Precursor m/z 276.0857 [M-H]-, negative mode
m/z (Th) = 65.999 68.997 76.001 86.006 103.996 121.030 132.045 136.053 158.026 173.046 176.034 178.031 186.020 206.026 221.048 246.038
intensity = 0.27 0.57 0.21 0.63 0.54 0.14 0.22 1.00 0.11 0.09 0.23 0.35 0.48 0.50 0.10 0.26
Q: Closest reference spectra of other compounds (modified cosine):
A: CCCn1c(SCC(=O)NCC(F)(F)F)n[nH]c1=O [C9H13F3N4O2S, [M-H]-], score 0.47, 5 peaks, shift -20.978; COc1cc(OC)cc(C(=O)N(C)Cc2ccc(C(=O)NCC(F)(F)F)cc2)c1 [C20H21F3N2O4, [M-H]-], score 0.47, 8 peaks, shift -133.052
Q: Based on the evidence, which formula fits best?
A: C12H14F3NO3
Q: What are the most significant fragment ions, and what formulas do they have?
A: 246.038 C10H7F3NO3-; 221.048 C11H8FNO3-; 176.034 C9H6NO3-; 136.053 C8H8O2-; 132.045 C8H6NO-; 103.996 C3F2NO-; 76.001 C2F2N-; 68.997 CF3-
Q: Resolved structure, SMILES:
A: COc1cc(C(=O)NCC(F)(F)F)cc(OC)c1C
Q: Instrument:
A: Bruker timsTOF Pro 2
Q: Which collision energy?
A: 40 eV
Q: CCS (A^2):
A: 162.6
